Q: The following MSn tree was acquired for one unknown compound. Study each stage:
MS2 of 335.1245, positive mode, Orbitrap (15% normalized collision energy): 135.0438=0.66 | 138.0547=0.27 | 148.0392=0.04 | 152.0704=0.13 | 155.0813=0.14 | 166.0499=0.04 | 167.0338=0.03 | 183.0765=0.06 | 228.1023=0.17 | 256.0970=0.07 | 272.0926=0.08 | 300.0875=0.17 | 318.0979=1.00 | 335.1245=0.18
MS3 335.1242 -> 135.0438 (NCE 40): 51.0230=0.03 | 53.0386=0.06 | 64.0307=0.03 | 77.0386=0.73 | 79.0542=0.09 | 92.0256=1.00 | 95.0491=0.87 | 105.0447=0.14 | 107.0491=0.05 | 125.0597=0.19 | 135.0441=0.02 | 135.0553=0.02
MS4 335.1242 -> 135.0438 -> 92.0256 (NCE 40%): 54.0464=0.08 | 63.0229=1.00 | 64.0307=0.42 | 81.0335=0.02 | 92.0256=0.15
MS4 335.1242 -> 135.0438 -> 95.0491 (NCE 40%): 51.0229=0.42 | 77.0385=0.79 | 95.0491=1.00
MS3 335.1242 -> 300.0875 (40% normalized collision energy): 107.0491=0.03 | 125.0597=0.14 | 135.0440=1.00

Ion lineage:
C16H19N2O6+ -(C8H12N2O4)-> C8H7O2+ -(C2H3O)-> C6H4O+
C16H19N2O6+ -(C8H12N2O4)-> C8H7O2+ -(C2O)-> C6H7O+
C16H19N2O6+ -(H5NO)-> C16H14NO5+
Q: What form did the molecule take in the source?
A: [M+H]+
Q: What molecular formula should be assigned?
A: C16H18N2O6
Q: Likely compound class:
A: Carboxylic acids and derivatives / Amino acids, peptides, and analogues
Q: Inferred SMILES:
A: O(C)c1cccc(C(=O)NC2CC(N)(C(=O)O)C3C(C(=O)O)C23)c1
